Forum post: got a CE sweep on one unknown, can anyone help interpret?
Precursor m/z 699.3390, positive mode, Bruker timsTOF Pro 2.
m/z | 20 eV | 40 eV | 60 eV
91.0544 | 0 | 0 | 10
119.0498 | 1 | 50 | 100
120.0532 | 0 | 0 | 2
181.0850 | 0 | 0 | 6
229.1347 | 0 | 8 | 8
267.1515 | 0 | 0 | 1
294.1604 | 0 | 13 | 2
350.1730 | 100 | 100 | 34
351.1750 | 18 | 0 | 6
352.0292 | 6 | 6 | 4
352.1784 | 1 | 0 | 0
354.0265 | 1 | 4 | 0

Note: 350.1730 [C18H20N7O+] is the top peak at low CE, replaced by 119.0498 [C8H7O+] once the energy is high.
Question: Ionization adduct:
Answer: [2M+H]+
Question: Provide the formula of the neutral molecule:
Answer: C18H19N7O
Question: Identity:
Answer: 3-(2-methylbenzoyl)-N-{[1,2,3,4]tetrazolo[1,5-b]pyridazin-6-yl}-3-azabicyclo[3.2.0]heptan-6-amine
Question: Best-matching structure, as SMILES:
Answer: Cc1ccccc1C(=O)N1CC2CC(Nc3ccc4nnnn4n3)C2C1
